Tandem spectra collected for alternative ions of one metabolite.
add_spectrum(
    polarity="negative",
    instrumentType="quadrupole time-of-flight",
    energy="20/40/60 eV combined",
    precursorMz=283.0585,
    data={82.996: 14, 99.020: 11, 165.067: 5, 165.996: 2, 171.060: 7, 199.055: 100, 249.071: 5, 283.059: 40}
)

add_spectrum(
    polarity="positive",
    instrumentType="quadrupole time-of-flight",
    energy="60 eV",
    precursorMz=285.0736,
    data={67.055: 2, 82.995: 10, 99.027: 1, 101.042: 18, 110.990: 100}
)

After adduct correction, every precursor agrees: 284.0658 from 283.0585 as [M-H]-, 284.0663 from 285.0736 as [M+H]+.
{"formula": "C12H16N2O2S2", "fragments": "from the [M-H]- precursor, 249.071 C12H13N2O2S-, 199.055 C8H11N2O2S-, 171.060 C7H11N2OS-, 99.020 C3H3N2O2-, 82.996 C4H3S-", "smiles": "S1CCCC1CNC(=O)CNC(=O)c1cccs1"}
